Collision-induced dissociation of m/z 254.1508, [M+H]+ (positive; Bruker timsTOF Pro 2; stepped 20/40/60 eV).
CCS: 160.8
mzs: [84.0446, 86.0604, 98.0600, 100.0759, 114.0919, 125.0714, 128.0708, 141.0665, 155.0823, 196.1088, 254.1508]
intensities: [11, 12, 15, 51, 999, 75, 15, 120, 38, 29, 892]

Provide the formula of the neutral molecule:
C12H19N3O3
Proper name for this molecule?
1,3-dimethyl-6-[(3-methylmorpholin-4-yl)methyl]-1,2,3,4-tetrahydropyrimidine-2,4-dione
Deduced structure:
CC1COCCN1Cc1cc(=O)n(C)c(=O)n1C
